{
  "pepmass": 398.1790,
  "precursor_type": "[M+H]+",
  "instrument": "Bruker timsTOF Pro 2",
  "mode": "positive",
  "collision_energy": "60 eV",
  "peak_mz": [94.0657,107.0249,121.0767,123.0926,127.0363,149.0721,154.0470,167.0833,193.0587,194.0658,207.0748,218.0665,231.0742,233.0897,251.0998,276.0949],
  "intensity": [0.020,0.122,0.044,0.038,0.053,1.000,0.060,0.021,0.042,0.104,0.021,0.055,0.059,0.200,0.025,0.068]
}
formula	C21H21F2N5O
smiles	O=C(NC1CCc2nc(-c3ccc(F)cc3F)cn2C1)c1cn2c(n1)CCCC2
